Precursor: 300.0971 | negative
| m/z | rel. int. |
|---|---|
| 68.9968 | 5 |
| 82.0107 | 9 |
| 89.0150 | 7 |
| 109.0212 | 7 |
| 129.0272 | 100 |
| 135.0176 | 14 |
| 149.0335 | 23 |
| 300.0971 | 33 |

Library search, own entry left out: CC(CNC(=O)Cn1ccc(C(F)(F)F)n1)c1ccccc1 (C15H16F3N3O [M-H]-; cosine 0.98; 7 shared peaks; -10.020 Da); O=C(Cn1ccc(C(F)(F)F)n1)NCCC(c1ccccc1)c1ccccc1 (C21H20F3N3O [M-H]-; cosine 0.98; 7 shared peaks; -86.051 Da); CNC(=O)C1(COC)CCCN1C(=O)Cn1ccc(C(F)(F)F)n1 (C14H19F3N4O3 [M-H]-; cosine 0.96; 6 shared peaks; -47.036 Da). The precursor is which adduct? [M-H]-. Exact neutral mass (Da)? 301.1038. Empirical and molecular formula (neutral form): C13H14F3N3O2. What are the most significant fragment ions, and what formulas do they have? 149.0335 C5H4F3N2-, 135.0176 C4H2F3N2-, 129.0272 C5H3F2N2-, 109.0212 C5H2FN2-, 89.0150 C5HN2-, 68.9968 CF3-. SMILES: Cc1ccc(C(C)NC(=O)Cn2ccc(C(F)(F)F)n2)o1. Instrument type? Bruker timsTOF Pro 2. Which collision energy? 20/40/60 eV combined. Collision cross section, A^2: 169.9.
